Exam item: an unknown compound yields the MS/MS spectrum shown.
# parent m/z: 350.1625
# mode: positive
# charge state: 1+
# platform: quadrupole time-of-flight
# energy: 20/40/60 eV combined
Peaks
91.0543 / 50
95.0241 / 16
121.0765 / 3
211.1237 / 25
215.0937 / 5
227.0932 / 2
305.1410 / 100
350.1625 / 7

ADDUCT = [M+H]+
FORMULA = C19H19N5O2
SMILES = NC(=O)CN(Cc1ccccc1)c1cccc(NC(=O)c2cc[nH]n2)c1
NAME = N-{3-[benzyl(carbamoylmethyl)amino]phenyl}-1H-pyrazole-3-carboxamide
